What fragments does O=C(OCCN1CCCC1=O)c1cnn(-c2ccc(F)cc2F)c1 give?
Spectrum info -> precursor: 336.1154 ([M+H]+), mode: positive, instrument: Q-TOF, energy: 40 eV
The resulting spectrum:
69.0338 4 C4H5O+
84.0807 7 C5H10N+
112.0761 59 C6H10NO+
140.0307 7
151.0359 2
152.0313 6
179.0429 7 C9H5F2N2+
180.0262 4
207.0369 100 C10H5F2N2O+
CCS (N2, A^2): 179.4
